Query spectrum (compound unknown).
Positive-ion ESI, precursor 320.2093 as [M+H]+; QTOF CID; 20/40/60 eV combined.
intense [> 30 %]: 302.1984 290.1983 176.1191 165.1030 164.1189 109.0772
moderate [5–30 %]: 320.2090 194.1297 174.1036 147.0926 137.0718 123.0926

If [M+H]+ is correct, the neutral compound is 320.2093 - 1.0073 = 319.2020 Da.
How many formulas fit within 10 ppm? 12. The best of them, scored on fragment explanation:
C13H26FN5O3 +0.2 ppm, 52%
C16H25N5O2 +3.8 ppm, 100%
C11H23F2N9 -7.6 ppm, 47%
C21H25N3 -8.8 ppm, 55%
m/z 290.1983 fits C16H25N5O2 (as C15H24N5O+) and rules out C21H25N3.
The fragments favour C16H25N5O2 (+3.8 ppm; RDBE 7).
Assign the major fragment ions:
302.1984 C16H24N5O+, loss of water (H2O)
290.1983 C15H24N5O+, loss of formaldehyde (CH2O)
176.1191 C10H14N3+, loss of C6H12N2O2
164.1189 C9H14N3+, loss of C7H12N2O2
109.0772 C6H9N2+, loss of C10H17N3O2
The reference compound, CCCCc1noc(CNC2CCOC2c2cnn(C)c2C)n1, has the formula C16H25N5O2.
